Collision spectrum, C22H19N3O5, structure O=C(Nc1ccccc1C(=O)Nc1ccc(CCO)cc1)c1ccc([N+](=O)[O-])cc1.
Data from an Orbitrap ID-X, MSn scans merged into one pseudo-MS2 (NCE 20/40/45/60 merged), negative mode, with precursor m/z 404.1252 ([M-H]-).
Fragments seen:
404.1239;100.0%
136.0766;55.9%
118.0298;33.2%
238.0504;28.3%
118.0661;18.6%
122.0245;12.2%
45.9932;9.3%
281.0923;9.1%
268.0482;4.4%
213.0666;3.7%
285.0872;3.0%
90.0348;3.0%
